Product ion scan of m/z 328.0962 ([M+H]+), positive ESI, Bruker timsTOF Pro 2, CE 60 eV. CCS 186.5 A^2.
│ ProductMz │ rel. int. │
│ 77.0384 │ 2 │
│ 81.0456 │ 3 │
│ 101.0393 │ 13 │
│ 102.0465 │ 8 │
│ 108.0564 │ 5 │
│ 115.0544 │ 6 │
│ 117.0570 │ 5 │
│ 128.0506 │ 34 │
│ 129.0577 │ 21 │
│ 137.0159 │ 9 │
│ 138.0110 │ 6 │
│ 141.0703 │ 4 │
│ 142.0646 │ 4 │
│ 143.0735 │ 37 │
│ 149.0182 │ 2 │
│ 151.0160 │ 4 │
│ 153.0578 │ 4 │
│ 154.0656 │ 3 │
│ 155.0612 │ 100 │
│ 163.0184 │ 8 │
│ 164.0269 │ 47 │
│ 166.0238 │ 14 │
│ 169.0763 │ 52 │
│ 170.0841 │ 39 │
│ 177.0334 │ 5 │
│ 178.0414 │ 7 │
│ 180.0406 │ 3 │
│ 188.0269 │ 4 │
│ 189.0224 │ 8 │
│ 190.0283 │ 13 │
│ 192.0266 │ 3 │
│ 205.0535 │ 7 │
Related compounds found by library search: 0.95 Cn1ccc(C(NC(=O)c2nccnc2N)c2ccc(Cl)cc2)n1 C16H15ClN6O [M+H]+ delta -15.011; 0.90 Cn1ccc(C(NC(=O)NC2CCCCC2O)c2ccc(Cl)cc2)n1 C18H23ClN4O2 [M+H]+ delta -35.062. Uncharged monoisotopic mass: 327.0887. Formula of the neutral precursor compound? C16H14ClN5O. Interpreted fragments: 205.0535 C11H10ClN2+, 189.0224 C10H6ClN2+, 170.0841 C11H10N2+, 169.0763 C11H9N2+, 155.0612 C10H7N2+. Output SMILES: N(C(=O)c1ccnnc1)C(c1ccc(Cl)cc1)c1ccn(C)n1.
